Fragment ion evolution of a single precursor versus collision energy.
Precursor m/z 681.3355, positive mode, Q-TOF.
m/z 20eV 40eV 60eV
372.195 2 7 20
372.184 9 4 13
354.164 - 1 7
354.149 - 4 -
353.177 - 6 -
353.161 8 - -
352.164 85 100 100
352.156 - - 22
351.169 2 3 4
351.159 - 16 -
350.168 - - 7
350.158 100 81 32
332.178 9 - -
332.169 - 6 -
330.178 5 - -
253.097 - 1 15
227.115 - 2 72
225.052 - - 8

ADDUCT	[2M+Na]+
FRAGMENTS	352.164 C18H23N3NaO3+, 253.097 C15H13N2O2+
FORMULA	C18H23N3O3
SMILES	O=C(NCC(=O)N1CCc2ccccc21)N1CC2(CCOCC2)C1
